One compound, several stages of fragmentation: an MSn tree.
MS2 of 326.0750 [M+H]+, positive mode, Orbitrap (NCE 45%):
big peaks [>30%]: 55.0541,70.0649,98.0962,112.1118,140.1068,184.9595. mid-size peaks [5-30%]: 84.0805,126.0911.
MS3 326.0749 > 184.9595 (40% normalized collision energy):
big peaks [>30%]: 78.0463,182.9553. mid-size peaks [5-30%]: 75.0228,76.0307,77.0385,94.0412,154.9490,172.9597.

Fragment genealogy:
C15H21BrNO2+ -(C8H15NO)-> C7H6BrO+
1. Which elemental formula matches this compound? C15H20BrNO2
2. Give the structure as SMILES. CC1CCCC(C)N1C(=O)COc1ccc(Br)cc1
